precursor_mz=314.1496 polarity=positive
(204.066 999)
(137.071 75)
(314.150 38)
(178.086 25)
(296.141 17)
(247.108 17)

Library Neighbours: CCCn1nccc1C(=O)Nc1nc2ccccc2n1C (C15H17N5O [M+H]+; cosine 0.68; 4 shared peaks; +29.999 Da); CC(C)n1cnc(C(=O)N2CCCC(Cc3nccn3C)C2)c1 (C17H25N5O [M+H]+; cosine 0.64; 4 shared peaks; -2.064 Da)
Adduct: [M+H]+
Neutral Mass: 313.1426
Formula: C17H19N3O3
Fragments: 204.066 C11H10NO3+; 137.071 C7H9N2O+
Groups: amide; methoxy; benzene ring; indole
Smiles: COc1cc2[nH]c(C(=O)NCCn3cccc3)cc2cc1OC
Instrument: Orbitrap ID-X
Collision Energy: 15% (normalized)
